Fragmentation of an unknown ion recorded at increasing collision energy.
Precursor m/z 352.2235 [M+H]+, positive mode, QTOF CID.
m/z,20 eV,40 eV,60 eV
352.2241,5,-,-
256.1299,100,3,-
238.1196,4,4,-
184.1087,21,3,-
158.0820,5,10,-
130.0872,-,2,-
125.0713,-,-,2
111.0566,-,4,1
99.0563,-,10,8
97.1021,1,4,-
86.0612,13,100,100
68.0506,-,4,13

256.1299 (C11H18N3O4+) dominates at low energy and 86.0612 (C4H8NO+) at high energy.
1. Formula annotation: C18H29N3O4
2. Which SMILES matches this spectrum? CCc1nnc(C2CC(O)CN2C(=O)C(C)OC2CCCCCC2)o1
3. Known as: 2-(cycloheptyloxy)-1-[(2R,4R)-2-(5-ethyl-1,3,4-oxadiazol-2-yl)-4-hydroxypyrrolidin-1-yl]propan-1-one
